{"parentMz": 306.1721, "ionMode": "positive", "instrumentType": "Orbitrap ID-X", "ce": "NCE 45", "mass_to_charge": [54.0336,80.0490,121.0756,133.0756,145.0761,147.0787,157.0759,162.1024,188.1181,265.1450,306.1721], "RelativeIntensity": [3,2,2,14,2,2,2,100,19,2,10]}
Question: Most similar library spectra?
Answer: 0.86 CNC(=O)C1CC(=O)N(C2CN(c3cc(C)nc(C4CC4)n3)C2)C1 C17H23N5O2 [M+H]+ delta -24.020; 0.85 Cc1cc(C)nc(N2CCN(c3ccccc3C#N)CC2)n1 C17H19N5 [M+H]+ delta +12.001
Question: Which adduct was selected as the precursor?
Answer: [M+H]+
Question: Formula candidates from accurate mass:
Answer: C15H20FN5O (-1.2 ppm), C18H19N5 (+2.5 ppm), C14H24FNO5 (+3.2 ppm), C10H23N7O2S (+4.7 ppm), C12H21F2N5O2 (-4.9 ppm); 10 CHNOPSFCl formulas within 5 ppm
Question: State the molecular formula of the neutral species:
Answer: C18H19N5
Question: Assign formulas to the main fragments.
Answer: 188.1181 C11H14N3+, 162.1024 C9H12N3+, 133.0756 C8H9N2+
Question: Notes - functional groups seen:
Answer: benzene ring, imidazole, pyrimidine
Question: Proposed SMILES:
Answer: Cc1cc(N2CC(n3cnc4ccccc43)C2)nc(C2CC2)n1
